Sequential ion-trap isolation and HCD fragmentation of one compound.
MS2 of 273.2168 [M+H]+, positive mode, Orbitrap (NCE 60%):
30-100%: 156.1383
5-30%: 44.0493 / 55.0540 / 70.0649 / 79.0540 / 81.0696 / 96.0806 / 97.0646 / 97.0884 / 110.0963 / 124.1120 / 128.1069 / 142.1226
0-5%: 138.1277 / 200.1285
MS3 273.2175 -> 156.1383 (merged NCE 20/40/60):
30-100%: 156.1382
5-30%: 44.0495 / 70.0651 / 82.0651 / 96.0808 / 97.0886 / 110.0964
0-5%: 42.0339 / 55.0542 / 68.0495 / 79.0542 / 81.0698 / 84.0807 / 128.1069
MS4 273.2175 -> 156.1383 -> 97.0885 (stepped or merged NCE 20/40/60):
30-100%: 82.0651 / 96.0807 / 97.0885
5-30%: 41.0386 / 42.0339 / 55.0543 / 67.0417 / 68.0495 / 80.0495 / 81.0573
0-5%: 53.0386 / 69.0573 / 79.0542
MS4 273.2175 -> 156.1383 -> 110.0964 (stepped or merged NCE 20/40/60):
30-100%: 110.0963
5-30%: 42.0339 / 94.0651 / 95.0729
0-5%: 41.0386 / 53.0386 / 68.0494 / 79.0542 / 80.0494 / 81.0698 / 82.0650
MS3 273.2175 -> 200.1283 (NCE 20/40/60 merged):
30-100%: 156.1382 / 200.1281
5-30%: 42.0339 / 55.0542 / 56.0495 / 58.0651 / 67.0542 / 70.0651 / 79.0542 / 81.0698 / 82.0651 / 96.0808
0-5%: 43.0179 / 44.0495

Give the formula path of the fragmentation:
C14H29N2O3+ -(C5H11NO2)-> C9H18NO+ -(C3H7O)-> C6H11N+
C14H29N2O3+ -(C5H11NO2)-> C9H18NO+ -(C2H6O)-> C7H12N+
C14H29N2O3+ -(C4H11N)-> C10H18NO3+
1. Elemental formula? C14H28N2O3
2. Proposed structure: CN(C(=O)OC(C)(C)C)C(CN)CC1CCCOC1
